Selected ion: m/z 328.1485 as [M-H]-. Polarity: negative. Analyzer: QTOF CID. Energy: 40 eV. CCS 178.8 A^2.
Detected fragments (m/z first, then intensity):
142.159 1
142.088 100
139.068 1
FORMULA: C15H21F2N3O3
FRAGMENTS: 142.088 C7H12NO2-
SMILES: Cc1nn(C(F)F)c(C)c1CC(=O)NC1(C(=O)O)CCCCC1
